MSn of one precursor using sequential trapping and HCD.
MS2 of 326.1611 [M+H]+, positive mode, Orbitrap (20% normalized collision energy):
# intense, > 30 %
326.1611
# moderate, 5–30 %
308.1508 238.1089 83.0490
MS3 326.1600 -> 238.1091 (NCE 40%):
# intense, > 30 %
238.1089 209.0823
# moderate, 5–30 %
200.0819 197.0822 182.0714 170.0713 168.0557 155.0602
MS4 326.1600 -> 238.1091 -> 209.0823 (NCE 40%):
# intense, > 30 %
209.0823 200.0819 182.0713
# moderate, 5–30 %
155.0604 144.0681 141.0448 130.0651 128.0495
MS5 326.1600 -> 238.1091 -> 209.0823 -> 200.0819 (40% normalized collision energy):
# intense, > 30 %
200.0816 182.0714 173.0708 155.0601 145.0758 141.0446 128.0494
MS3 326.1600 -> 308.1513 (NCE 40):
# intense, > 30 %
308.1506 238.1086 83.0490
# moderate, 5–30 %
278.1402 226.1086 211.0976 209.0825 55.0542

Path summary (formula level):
C17H20N5O2+ -(C4H8O2)-> C13H12N5+ -(CH3N)-> C12H9N4+
C17H20N5O2+ -(H2O)-> C17H18N5O+
Chemical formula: C17H19N5O2. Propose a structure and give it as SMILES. Cc1nc(NCC2(O)CCOC2)c2cnn(-c3ccccc3)c2n1.
